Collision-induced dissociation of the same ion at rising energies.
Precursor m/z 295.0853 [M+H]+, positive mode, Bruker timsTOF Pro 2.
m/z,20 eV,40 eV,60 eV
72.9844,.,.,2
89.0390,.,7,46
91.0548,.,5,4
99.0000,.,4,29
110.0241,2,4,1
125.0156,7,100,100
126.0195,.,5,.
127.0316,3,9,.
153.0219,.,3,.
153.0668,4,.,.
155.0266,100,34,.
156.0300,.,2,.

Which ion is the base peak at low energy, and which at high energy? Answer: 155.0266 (C8H8ClO+) and 125.0156 (C7H6Cl+), respectively.
Fragments: 155.0266 C8H8ClO+, 125.0156 C7H6Cl+, 99.0000 C5H4Cl+, 89.0390 C7H5+
Formula: C14H15ClN2O3
Smiles: COc1ccc(Cl)cc1CN(C)C(=O)c1cc(C)no1
Name: N-[(5-chloro-2-methoxyphenyl)methyl]-N,3-dimethyl-1,2-oxazole-5-carboxamide
